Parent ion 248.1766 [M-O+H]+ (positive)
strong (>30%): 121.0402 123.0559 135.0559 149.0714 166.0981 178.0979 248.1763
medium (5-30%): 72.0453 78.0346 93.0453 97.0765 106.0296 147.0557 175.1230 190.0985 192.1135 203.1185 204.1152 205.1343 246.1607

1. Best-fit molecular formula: C14H21N3O2
2. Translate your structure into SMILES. Cc1ccc(O)c(CN2CCN3CCOCC3C2)n1
3. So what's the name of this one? 6-methyl-2-({octahydropyrazino[2,1-c][1,4]oxazin-8-yl}methyl)pyridin-3-ol
4. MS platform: Bruker timsTOF Pro 2
5. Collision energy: 40 eV
6. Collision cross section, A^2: 163.5
